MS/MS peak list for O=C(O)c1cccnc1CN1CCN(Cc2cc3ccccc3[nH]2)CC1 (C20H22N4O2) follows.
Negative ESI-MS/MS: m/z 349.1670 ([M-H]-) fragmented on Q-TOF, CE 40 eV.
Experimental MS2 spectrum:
(305.1779 0.781)(C19H21N4-) (220.1092 0.080)(C11H14N3O2-) (173.1082 0.048)(C11H13N2-) (171.0921 0.027)(C11H11N2-) (145.0766 0.093)(C9H9N2-)
(130.0655 0.192)(C9H8N-) (129.0581 1.000)(C9H7N-) (116.0499 0.072)(C8H6N-)
